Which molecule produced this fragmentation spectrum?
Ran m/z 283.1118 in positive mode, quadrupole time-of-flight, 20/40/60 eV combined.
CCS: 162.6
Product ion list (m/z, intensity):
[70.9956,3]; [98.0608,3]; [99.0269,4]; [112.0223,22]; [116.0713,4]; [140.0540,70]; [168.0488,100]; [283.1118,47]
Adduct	[M+H]+
Formula	C13H18N2O3S
Groups	carboxylic acid; amide; pyrrolidine; thiazole
Smiles	s1cc(CCCC(=O)N2CCC(C(=O)O)C2)nc1C
